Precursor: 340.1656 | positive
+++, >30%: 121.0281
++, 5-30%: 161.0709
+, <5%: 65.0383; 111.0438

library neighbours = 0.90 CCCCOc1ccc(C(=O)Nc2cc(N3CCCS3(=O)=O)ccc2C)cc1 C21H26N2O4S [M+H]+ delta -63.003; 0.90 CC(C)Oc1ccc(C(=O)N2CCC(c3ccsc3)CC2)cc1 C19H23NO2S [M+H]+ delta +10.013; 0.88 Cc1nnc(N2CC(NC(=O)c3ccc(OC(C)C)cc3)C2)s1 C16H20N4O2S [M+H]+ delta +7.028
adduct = [M+H]+
neutral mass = 339.1583
candidate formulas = C19H21N3O3 (+0.1 ppm), C11H23ClFN7O2 (-0.8 ppm), C13H27Cl2N5O (-2.8 ppm), C14H30ClN3S2 (+4.0 ppm); 22 CHNOPSFCl formulas within 5 ppm
formula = C19H21N3O3
fragments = 161.0709 C9H9N2O+; 121.0281 C7H5O2+
rdbe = 11
smiles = CC(C)Oc1ccc(C(=O)NCc2cc(-c3ccco3)n(C)n2)cc1
instrument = Orbitrap ID-X
collision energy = NCE 60
